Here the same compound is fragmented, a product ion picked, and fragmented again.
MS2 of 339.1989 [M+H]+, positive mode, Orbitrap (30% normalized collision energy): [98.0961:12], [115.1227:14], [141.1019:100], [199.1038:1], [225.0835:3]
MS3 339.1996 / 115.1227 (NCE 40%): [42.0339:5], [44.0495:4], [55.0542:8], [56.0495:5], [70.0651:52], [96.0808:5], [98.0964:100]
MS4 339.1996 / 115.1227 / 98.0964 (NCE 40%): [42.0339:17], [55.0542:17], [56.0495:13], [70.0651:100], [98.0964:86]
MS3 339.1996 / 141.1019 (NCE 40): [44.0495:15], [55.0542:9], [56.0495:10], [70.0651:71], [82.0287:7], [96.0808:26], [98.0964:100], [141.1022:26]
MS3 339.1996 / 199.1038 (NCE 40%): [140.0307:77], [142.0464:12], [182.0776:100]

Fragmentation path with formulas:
C17H25F2N4O+, minus C11H10F2N2O gives C6H15N2+, minus H3N gives C6H12N+
C17H25F2N4O+, minus C10H12F2N2 gives C7H13N2O+
C17H25F2N4O+, minus C7H12N2O gives C10H13F2N2+
1. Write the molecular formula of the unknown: C17H24F2N4O
2. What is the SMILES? C1CC(CNC(=O)NC2CCN(c3ccc(F)cc3F)C2)N(C)C1
